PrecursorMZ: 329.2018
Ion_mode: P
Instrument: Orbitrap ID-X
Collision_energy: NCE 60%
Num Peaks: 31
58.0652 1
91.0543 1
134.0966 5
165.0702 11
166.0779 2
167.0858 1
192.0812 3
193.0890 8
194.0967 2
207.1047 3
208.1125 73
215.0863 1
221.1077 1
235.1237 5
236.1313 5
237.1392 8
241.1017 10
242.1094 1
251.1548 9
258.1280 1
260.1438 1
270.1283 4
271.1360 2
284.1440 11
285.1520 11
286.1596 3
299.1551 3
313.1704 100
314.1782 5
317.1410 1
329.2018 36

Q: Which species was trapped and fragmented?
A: [M]+
Q: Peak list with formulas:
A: 313.1704 C22H21N2+; 285.1520 C21H19N+; 284.1440 C21H18N+; 251.1548 C17H19N2+; 241.1017 C19H13+; 208.1125 C15H14N+; 193.0890 C14H11N+; 165.0702 C13H9+
Q: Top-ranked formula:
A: C23H25N2+
Q: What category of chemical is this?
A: Benzenoids > Benzene and substituted derivatives > Diphenylmethanes
Q: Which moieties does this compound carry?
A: aniline nitrogen; benzene ring
Q: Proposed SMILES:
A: CN(C)c1ccc(C(=C2C=CC(=[N+](C)C)C=C2)c2ccccc2)cc1
Q: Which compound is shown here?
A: Malachite green cation
